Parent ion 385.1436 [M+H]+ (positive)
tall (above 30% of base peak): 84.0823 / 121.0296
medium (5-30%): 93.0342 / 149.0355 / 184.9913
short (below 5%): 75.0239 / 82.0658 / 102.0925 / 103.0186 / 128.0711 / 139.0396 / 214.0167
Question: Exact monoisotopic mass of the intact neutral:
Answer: 384.1355
Question: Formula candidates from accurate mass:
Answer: C13H26ClF4N2O2P (+1.7 ppm), C17H24N2O6S (+2.1 ppm), C18H17FN6O3 (+4.4 ppm), C17H31Cl2O3P (-6.4 ppm); 127 CHNOPSFCl formulas within 10 ppm
Question: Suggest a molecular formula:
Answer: C17H24N2O6S
Question: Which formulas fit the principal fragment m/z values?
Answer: 184.9913 C7H5O4S+; 121.0296 C7H5O2+; 103.0186 C7H3O+; 93.0342 C6H5O+; 84.0823 C5H10N+
Question: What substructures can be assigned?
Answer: carboxylic acid, amide, sulfonamide, benzene ring, piperidine
Question: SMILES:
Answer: C1CC(OC(C)C)CCN1C(=O)CNS(=O)(=O)c1ccc(C(=O)O)cc1
Question: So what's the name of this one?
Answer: 4-({2-oxo-2-[4-(propan-2-yloxy)piperidin-1-yl]ethyl}sulfamoyl)benzoic acid
Question: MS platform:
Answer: Bruker timsTOF Pro 2
Question: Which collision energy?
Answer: 60 eV
Question: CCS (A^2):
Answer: 197.1
